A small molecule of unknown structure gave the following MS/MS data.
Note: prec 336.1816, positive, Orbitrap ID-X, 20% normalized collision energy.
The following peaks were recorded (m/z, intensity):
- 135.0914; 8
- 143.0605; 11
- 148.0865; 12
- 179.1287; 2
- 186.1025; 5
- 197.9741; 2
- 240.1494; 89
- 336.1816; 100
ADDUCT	[M+H]+
FORMULA	C19H21N5O
SMILES	c1cnc(OCC2CCCN(Cc3ccc4nccnc4c3)C2)cn1
